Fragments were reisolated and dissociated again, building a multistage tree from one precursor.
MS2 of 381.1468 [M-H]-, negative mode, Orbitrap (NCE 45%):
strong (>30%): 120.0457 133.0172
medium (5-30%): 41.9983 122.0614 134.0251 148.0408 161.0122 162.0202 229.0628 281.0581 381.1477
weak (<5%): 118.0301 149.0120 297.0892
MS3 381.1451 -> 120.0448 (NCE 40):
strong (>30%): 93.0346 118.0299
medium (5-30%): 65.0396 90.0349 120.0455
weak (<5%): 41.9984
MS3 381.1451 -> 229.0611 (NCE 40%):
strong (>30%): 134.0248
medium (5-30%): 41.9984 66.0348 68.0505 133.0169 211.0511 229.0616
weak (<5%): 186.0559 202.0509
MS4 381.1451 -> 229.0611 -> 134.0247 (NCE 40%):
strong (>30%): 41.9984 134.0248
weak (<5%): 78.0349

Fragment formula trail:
C21H21N2O5- -(C14H15NO4)-> C7H6NO-
C21H21N2O5- -(C9H12O2)-> C12H9N2O3- -(C5H5NO)-> C7H4NO2-
Q: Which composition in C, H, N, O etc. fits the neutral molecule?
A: C21H22N2O5
Q: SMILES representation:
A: COc1ccccc1CN(CC1CCCO1)C(=O)c1cccc2[nH]c(=O)oc12
